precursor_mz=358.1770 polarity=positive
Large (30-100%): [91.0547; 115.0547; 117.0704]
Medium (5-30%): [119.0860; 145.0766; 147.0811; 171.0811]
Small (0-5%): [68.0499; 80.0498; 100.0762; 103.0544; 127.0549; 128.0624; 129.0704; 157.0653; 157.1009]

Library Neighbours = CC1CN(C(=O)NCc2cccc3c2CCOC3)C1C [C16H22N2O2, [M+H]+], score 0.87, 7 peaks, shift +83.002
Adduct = [M+H]+
Candidate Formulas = C19H23N3O4 (+2.4 ppm), C11H27N5O6S (+4.3 ppm), C10H22F3N9S (+7.4 ppm); 53 CHNOPSFCl formulas within 10 ppm
Formula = C19H23N3O4
Fragments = 147.0811 C10H11O+, 129.0704 C10H9+, 119.0860 C9H11+, 117.0704 C9H9+, 115.0547 C9H7+, 100.0762 C5H10NO+, 91.0547 C7H7+, 80.0498 C5H6N+
Diagnostic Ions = 91.0547 = benzyl/tropylium
Groups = amide; methoxy; benzene ring; pyrrolidine
Smiles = COC1CC(c2nnc(C)o2)N(C(=O)COc2ccc3c(c2)CCC3)C1
Instrument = Bruker timsTOF Pro 2
Collision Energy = 60 eV
Ccs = 180.1
